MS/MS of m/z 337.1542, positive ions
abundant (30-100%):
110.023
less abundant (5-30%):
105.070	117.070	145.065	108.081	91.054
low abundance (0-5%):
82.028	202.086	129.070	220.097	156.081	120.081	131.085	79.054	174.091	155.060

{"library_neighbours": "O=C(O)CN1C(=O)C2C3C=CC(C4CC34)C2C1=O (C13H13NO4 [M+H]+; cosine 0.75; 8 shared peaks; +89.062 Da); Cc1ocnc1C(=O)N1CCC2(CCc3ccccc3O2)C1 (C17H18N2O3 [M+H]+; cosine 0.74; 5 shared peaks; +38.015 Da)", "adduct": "[M+H]+", "candidate_formulas": "C20H20N2O3 (-1.4 ppm), C13H25F4O3P (-2.4 ppm), C13H26ClN4O2P (-3.8 ppm); 26 CHNOPSFCl formulas within 5 ppm", "formula": "C20H20N2O3", "fragments": "117.070 C9H9+; 110.023 C5H4NO2+; 105.070 C8H9+", "smiles": "Cc1cccc(NC(=O)CN2C(=O)C3C4C=CC(C5CC45)C3C2=O)c1", "instrument": "Orbitrap ID-X", "collision_energy": "60% (normalized)"}
